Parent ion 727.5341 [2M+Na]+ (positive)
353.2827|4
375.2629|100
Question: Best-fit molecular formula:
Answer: C20H36N2O3
Question: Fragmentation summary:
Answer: 375.2629 C20H36N2NaO3+
Question: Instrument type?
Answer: Bruker timsTOF Pro 2
Question: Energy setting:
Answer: 20 eV
Question: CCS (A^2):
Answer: 272.6
